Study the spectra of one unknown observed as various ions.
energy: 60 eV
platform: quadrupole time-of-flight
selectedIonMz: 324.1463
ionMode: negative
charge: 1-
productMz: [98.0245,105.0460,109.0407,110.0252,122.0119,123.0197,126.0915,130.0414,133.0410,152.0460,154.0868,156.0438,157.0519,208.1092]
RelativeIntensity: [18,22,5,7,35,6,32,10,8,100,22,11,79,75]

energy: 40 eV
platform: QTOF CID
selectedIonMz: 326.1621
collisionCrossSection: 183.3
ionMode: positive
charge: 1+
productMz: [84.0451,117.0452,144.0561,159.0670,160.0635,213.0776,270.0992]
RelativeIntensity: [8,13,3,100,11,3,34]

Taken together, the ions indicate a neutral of 325.1536 from 324.1463 as [M-H]-, 325.1548 from 326.1621 as [M+H]+.
Question: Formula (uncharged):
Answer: C17H19N5O2
Question: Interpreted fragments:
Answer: from the [M+H]+ precursor, 270.0992 C13H12N5O2+; 159.0670 C8H7N4+; 117.0452 C7H5N2+; 84.0451 C4H6NO+
Question: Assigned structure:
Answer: CC(C)(C)N1CC(c2nc(-c3nccc4[nH]ccc34)no2)CC1=O
